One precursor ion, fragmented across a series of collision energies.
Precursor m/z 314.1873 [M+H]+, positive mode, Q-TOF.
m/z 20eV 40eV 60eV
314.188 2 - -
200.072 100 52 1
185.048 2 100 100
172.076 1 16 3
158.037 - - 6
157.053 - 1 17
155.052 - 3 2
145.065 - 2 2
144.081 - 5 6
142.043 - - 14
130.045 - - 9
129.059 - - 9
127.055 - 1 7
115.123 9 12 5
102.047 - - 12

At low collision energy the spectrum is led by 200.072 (C12H10NO2+); at high energy, 185.048 (C11H7NO2+) takes over.
Fragments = 200.072 C12H10NO2+, 185.048 C11H7NO2+, 172.076 C11H10NO+, 157.053 C10H7NO+, 142.043 C10H6O+, 115.123 C6H15N2+
Formula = C18H23N3O2
Smiles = COc1ccccc1-c1c[nH]cc1C(=O)N1CCN(C)CC1C
Name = 1-[4-(2-methoxyphenyl)-1H-pyrrole-3-carbonyl]-2,4-dimethylpiperazine
